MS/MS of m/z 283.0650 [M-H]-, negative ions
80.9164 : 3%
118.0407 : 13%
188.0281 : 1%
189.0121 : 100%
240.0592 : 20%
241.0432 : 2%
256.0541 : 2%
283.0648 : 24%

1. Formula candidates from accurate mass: C9H12F4N4S (+1.4 ppm), C14H12N4OS (-3.2 ppm), C14H18ClO2P (-3.6 ppm), C6H14ClFN8S (-4.2 ppm), C15H18Cl2O (-4.2 ppm); 19 CHNOPSFCl formulas within 5 ppm
2. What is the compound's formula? C14H12N4OS
3. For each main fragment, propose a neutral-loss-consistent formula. 240.0592 C13H10N3S-, 189.0121 C9H5N2OS-
4. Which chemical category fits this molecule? Benzodiazines
5. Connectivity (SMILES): c1cc(Sc2c(C)ccc3[nH]c(N)nc(=O)c23)ccn1
6. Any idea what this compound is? Nolatrexed
7. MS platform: Orbitrap ID-X
8. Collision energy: 30% (normalized)
